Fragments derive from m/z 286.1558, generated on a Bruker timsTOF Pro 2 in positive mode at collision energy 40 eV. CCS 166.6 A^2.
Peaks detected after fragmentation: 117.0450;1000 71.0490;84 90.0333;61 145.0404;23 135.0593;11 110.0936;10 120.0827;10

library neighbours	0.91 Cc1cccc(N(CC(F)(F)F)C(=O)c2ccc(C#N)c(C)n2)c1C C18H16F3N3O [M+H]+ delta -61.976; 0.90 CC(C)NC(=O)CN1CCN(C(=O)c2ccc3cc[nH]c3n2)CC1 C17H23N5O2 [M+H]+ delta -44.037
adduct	[M+H-H2O]+
formula	C16H21N3O3
fragments	117.0450 C7H5N2+; 90.0333 C6H4N+; 71.0490 C4H7O+
smiles	COCC1CN(C(=O)c2ccc(C#N)c(C)n2)CC(C)(C)O1
